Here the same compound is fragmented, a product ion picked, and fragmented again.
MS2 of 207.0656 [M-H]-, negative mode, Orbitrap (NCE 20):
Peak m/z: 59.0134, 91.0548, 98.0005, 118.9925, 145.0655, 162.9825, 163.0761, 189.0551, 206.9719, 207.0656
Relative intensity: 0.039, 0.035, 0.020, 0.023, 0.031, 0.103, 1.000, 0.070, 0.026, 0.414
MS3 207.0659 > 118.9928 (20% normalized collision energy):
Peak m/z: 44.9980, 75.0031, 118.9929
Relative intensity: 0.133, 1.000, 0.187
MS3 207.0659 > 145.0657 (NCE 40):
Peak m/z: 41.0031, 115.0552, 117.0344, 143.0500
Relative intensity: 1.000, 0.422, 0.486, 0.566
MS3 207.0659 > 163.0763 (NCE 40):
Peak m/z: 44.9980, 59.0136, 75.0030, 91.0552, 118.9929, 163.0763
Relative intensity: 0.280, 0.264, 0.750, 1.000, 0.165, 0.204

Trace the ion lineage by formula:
C11H11O4- -(CH2O3)-> C10H9O-
C11H11O4- -(CO2)-> C10H11O2-
{"formula": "C11H12O4", "name": "2-benzylsuccinic acid", "smiles": "O=C(O)CC(Cc1ccccc1)C(=O)O"}
